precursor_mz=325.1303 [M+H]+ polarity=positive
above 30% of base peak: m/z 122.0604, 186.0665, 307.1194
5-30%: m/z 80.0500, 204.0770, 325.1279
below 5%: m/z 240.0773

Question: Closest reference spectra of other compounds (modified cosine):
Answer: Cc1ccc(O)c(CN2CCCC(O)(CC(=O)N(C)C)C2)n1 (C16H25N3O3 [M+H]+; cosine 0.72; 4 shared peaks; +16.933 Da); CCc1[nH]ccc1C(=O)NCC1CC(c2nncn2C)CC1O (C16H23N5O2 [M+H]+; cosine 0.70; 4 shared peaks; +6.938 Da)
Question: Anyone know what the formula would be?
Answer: C17H16N4O3
Question: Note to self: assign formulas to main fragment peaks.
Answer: 307.1194 C17H15N4O2+; 204.0770 C10H10N3O2+; 186.0665 C10H8N3O+; 122.0604 C7H8NO+; 80.0500 C5H6N+
Question: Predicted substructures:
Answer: carboxylic acid, amide, benzene ring, pyrazole
Question: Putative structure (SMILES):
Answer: O=C(CCn1cccc1)Nc1cccc(-n2ccc(C(=O)O)n2)c1
Question: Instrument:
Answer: Bruker timsTOF Pro 2
Question: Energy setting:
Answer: 20 eV
Question: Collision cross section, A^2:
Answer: 169.9
